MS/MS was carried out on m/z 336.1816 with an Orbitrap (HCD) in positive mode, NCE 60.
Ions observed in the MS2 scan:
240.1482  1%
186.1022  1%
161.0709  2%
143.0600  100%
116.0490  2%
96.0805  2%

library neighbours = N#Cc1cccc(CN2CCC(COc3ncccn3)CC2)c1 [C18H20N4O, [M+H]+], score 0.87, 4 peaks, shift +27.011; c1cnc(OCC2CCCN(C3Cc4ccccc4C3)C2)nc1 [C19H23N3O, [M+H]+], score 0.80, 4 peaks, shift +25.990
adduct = [M+H]+
candidate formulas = C19H29NS2 (+0.5 ppm), C19H21N5O (-0.9 ppm), C11H25N7O3S (+1.1 ppm), C11H23ClFN9 (-1.7 ppm); 12 CHNOPSFCl formulas within 5 ppm
formula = C19H21N5O
fragments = 143.0600 C9H7N2+
rdbe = 12
smiles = c1cnc(OCC2CCCN(Cc3ccc4nccnc4c3)C2)cn1
